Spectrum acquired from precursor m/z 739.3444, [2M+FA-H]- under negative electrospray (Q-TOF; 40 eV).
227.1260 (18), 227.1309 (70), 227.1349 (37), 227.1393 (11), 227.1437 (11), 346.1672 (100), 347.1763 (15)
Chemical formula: C20H21N5O. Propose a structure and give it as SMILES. O=C(Nc1ccccc1)Nc1ccc(-c2nnc3n2CCCCC3)cc1.
